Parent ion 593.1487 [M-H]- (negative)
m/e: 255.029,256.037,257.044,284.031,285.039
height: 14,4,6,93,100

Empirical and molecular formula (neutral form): C27H30O15. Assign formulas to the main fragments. 285.039 C15H9O6-; 284.031 C15H8O6-; 255.029 C14H7O5-. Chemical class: Phenylpropanoids and polyketides > Flavonoids > Flavonoid glycosides. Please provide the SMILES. CC1OC(OCC2OC(Oc3c(-c4ccc(O)cc4)oc4cc(O)cc(O)c4c3=O)C(O)C(O)C2O)C(O)C(O)C1O. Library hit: Nicotiflorin. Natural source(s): Ginkgo biloba, Camellia sinensis and others. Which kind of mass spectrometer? Orbitrap ID-X. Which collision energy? 45% (normalized).
